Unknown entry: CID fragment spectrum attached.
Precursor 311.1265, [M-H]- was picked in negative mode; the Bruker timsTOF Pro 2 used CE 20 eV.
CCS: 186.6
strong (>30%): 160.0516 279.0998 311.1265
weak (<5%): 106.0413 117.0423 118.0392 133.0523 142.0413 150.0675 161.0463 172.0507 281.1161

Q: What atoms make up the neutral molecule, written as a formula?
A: C15H16N6O2
Q: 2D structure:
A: COC1CC(c2ncn[nH]2)N(C(=O)c2cccc3[nH]ncc23)C1
